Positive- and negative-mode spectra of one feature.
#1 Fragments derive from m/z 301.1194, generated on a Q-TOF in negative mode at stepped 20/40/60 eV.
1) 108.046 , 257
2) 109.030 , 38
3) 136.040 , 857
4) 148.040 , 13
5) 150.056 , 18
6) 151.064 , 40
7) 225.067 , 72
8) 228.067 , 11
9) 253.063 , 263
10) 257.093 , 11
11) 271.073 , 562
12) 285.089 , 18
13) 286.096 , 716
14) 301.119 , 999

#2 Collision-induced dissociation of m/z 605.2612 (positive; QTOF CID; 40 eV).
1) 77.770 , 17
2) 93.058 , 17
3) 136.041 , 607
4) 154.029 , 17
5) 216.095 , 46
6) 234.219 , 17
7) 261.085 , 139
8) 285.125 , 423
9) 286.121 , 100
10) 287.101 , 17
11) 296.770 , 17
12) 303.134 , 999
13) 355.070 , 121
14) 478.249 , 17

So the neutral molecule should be 302.1267 from 301.1194 as [M-H]-; 302.1270 from 605.2612 as [2M+H]+.
Formula	C16H18N2O4
Fragments	from the [2M+H]+ precursor, 303.134 C16H19N2O4+, 285.125 C16H17N2O3+
Smiles	COc1cc(C)c(NC(=O)c2ccc(C)[nH]c2=O)cc1OC
